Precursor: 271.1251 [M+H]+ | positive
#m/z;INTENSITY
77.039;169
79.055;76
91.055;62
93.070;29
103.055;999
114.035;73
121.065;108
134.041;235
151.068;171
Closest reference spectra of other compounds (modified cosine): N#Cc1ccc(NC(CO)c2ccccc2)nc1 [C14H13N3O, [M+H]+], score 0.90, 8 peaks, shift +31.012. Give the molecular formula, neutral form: C16H15FN2O. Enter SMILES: N#Cc1cc(CNC(CO)c2ccccc2)ccc1F. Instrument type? Bruker timsTOF Pro 2. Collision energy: 40 eV. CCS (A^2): 166.9.
